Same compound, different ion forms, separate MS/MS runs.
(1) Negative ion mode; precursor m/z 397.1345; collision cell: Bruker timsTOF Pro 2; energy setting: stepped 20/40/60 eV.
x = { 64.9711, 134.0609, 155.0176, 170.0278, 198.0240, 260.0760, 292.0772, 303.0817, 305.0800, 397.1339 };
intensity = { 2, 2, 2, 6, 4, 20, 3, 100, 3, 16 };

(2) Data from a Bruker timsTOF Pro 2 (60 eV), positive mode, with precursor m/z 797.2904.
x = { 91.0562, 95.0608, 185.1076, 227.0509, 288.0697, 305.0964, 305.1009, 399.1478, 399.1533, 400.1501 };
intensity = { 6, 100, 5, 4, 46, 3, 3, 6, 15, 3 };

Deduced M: 398.1418 from 397.1345 as [M-H]-; 398.1416 from 797.2904 as [2M+H]+.
1. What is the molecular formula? C20H22N4O3S
2. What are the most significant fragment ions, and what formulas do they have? from the [M-H]- precursor, 303.0817 C15H15N2O3S-; 292.0772 C13H14N3O3S-; 260.0760 C14H14NO2S-; 198.0240 C8H8NO3S-; 170.0278 C7H8NO2S-
3. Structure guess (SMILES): Cc1ccc(S(=O)(=O)NCc2ccccc2)cc1C(=O)NC(C)c1ncc[nH]1
4. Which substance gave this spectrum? 5-(benzylsulfamoyl)-N-[1-(1H-imidazol-2-yl)ethyl]-2-methylbenzamide
